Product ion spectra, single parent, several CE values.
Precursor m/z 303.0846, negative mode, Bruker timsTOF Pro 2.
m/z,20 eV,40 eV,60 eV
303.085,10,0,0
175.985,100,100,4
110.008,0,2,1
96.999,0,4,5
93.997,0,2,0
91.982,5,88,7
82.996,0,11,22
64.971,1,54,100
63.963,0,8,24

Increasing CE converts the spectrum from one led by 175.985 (C5H6NO2S2-) to one led by 64.971 (HO2S-).
Adduct	[M-H]-
Fragments	175.985 C5H6NO2S2-, 91.982 CH2NO2S-, 82.996 C4H3S-, 64.971 HO2S-, 63.963 O2S-
Formula	C12H20N2O3S2
Smiles	CNS(=O)(=O)c1csc(C(=O)NC(C)C(C)(C)C)c1
